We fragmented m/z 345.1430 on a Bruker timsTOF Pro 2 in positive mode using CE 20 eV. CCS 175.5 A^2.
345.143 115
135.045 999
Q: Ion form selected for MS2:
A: [M+H]+
Q: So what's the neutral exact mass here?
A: 344.1348
Q: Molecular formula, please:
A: C16H19F3N2O3
Q: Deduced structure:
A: CC(=O)N1CC(NCc2cccc3c2OCO3)CCC1C(F)(F)F
